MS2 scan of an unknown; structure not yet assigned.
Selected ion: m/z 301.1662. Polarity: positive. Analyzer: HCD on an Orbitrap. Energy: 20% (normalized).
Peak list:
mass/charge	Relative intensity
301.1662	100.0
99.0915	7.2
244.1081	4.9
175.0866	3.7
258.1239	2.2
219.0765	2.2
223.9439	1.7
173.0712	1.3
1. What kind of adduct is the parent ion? [M+H]+
2. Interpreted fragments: 244.1081 C13H14N3O2+, 175.0866 C10H11N2O+, 99.0915 C5H11N2+
3. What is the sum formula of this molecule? C16H20N4O2
4. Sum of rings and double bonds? 9
5. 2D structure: CCn1c(=O)c(C(=O)N2CCN(C)CC2)nc2ccccc21
6. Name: 1-ETHYL-3-(4-METHYLPIPERAZINE-1-CARBONYL)-1,2-DIHYDROQUINOXALIN-2-ONE
